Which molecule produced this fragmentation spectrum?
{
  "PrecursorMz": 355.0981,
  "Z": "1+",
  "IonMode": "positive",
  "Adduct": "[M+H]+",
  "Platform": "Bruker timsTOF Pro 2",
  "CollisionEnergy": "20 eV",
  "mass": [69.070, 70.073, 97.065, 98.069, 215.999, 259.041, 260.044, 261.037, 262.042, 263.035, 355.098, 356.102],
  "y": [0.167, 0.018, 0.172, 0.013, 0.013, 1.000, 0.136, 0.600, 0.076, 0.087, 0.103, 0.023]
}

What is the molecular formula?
C17H20Cl2N2O2
Predicted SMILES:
c1c(Cl)cc(Cl)cc1C(=O)N1CCN(C(=O)C2CCCC2)CC1
